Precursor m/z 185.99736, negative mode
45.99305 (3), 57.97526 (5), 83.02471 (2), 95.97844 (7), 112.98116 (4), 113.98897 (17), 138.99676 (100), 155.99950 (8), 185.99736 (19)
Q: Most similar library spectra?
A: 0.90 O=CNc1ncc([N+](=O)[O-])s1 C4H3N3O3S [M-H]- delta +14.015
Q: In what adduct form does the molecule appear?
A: [M-H]-
Q: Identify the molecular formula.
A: C5H5N3O3S
Q: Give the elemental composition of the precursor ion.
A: C5H4N3O3S-
Q: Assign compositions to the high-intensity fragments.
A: 155.99950 C5H4N2O2S-; 138.99676 C5H3N2OS-; 113.98897 C3H2N2OS-
Q: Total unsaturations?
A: 5
Q: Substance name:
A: Nithiamide
Q: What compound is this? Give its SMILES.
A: [O-][N+](=O)c1cnc(NC(C)=O)s1
Q: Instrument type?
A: Orbitrap ID-X
Q: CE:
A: 20% (normalized)
